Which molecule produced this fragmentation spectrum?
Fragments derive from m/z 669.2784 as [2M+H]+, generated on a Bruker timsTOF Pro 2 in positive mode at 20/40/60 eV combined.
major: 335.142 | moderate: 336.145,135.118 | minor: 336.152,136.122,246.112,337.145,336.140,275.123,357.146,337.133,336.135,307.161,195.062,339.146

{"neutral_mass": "334.1351", "precursor_ion": "C34H45N4O6S2+", "fragments": "135.118 C10H15+", "formula": "C17H22N2O3S", "rdbe": "8", "groups": "ester, amide, methoxy, thiazole", "smiles": "COC(=O)Cc1csc(NC(=O)C23CC4CC(CC(C4)C2)C3)n1"}
